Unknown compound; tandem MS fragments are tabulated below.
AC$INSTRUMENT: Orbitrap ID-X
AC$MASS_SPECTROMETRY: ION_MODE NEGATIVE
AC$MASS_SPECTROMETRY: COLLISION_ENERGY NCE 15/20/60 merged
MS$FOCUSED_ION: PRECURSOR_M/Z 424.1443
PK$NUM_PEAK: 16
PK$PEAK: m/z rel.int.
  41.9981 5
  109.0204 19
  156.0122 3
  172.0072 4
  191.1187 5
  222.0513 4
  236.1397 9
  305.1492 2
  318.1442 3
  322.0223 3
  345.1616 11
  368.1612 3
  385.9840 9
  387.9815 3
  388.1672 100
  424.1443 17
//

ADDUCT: [M+Cl]-
FORMULA: C17H25F2N3O5
SMILES: CCCC(CCC)C(=O)Nc1ccn(C2OC(CO)C(O)C2(F)F)c(=O)n1
